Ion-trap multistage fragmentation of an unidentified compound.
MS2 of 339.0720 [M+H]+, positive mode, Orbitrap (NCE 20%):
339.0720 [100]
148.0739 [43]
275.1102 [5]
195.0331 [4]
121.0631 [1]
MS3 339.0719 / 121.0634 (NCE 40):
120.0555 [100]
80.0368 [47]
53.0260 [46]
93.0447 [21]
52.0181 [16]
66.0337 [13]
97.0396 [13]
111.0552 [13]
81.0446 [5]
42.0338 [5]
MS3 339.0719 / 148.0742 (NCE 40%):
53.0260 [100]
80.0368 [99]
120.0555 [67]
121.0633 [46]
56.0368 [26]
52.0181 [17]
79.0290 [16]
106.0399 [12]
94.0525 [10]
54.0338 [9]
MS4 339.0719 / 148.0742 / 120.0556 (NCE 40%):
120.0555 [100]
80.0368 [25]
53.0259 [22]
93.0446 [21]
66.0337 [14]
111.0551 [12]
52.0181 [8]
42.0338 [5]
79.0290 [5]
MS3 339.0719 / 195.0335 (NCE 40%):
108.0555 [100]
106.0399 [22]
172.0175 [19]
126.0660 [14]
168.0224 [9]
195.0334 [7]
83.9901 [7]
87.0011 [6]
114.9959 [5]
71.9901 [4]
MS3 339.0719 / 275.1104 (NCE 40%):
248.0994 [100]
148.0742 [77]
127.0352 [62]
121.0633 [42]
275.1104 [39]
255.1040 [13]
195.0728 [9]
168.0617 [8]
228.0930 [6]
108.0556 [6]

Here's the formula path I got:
C14H13F2N4O2S+, minus C7H5F2O2S gives C7H8N4+, minus CH2N gives C6H6N3+
C14H13F2N4O2S+, minus C7H6F2O gives C7H7N4OS+
Formula	C14H12F2N4O2S
Smiles	Cc1cc2ncc(NS(=O)(=O)Cc3cc(F)ccc3F)cn2n1
